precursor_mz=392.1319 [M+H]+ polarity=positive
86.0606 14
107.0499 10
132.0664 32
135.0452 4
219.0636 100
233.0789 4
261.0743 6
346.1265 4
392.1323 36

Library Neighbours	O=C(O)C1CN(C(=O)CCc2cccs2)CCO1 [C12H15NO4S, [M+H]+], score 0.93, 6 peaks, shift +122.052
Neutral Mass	391.1243
Formula	C17H20F3NO6
Fragments	346.1265 C16H19F3NO4+, 261.0743 C12H12F3O3+, 233.0789 C11H12F3O2+, 219.0636 C10H10F3O2+, 132.0664 C5H10NO3+, 86.0606 C4H8NO+
Smiles	COc1cc(CCC(=O)N2CCOC(C(=O)O)C2)ccc1OCC(F)(F)F
Instrument	Bruker timsTOF Pro 2
Collision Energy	20/40/60 eV combined
Ccs	187.7
